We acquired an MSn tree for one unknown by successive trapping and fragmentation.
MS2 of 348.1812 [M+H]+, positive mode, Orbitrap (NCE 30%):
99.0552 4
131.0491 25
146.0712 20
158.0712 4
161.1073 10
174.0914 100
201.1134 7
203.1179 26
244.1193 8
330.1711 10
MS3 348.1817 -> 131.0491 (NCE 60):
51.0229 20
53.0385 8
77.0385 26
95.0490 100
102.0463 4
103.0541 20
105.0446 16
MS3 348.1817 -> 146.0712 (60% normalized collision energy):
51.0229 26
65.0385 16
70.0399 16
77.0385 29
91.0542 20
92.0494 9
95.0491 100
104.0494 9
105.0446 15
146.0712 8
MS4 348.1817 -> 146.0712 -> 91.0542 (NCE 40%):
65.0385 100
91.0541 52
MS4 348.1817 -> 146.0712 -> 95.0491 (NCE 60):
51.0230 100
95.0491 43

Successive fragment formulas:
C20H22N5O+ -(C11H15N5)-> C9H7O+
C20H22N5O+ -(C12H14N2O)-> C8H8N3+ -(CHN3)-> C7H7+
formula: C20H21N5O
smiles: O=C1CC(c2ccccc2)N(Cc2ncnn2-c2ccccc2)CCN1
